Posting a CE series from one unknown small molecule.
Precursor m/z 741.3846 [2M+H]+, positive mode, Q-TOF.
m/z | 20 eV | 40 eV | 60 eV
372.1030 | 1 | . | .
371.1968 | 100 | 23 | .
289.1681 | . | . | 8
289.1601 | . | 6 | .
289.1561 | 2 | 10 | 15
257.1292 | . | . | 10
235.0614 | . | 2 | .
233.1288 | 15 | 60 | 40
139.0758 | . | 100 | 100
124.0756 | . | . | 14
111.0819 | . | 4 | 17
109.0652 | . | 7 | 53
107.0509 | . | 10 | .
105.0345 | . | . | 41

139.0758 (C8H11O2+) becomes the base peak at high energy, while 371.1968 (C21H27N2O4+) holds that role at low energy.
{"formula": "C21H26N2O4", "smiles": "c1(C(=O)N2CCC(C(=O)NC(COC)c3ccc(C)o3)CC2)ccccc1"}
